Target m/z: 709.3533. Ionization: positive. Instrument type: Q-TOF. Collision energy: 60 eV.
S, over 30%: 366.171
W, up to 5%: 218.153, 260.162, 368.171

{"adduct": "[2M+Na]+", "neutral_mass": "343.1817", "formula": "C17H29NO4S", "smiles": "CC(C)S(=O)(=O)CC(=O)N1CC(C)(C)OC2(CC3CCC2C3)C1"}
